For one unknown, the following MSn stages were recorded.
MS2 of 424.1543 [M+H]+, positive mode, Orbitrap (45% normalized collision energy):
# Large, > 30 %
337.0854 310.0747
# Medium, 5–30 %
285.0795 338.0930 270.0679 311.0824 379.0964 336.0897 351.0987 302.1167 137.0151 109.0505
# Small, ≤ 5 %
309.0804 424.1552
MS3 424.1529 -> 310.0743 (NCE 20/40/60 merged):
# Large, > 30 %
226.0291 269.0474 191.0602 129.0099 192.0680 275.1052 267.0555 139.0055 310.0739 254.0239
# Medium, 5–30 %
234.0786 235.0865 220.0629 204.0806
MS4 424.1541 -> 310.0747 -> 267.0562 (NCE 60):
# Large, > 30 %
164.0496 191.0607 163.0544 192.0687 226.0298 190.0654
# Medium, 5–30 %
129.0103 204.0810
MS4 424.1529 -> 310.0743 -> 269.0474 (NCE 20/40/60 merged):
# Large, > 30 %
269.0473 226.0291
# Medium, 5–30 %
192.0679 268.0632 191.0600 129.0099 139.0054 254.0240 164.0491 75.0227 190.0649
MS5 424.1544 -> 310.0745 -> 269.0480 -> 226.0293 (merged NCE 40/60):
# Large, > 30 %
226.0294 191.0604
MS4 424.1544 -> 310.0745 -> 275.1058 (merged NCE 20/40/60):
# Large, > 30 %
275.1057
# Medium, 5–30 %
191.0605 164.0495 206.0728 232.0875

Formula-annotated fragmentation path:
C22H23ClN5O2+ -(C5H10N2O)-> C17H13ClN3O+ -(C2H3N)-> C15H10ClN2O+ -(C2H3O)-> C13H7ClN2+
C22H23ClN5O2+ -(C5H10N2O)-> C17H13ClN3O+ -(Cl)-> C17H13N3O+
{"formula": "C22H22ClN5O2", "smiles": "c1cc(Cl)ccc1C1=NC(CC(=O)NCC)c2nnc(C)n2-c2ccc(OC)cc21"}
